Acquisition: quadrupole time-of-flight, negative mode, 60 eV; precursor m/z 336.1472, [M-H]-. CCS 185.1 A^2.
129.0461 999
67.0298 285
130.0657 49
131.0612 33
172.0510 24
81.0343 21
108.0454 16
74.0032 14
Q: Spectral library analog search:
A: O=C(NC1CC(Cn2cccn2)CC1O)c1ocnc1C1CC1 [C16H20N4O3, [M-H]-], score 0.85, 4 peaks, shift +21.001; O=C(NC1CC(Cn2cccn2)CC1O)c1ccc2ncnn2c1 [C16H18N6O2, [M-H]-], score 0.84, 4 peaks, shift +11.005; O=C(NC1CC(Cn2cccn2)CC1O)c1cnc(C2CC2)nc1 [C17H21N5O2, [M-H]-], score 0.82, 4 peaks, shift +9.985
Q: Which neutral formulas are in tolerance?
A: C18H19N5O2 (+1.8 ppm), C16H24N3O3P (-3.1 ppm), C14H27NO6S (-4.2 ppm), C13H20ClN9 (+4.3 ppm), C18H24FNO2S (+9.8 ppm); 38 CHNOPSFCl formulas within 10 ppm
Q: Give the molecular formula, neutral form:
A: C18H19N5O2
Q: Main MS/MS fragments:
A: 131.0612 C8H7N2-, 130.0657 C9H8N-, 129.0461 C8H5N2-, 67.0298 C3H3N2-
Q: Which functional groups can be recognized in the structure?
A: amide; alcohol; pyridine; pyrazole
Q: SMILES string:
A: O=C(NC1CC(Cn2cccn2)CC1O)c1cnc2cccnc2c1
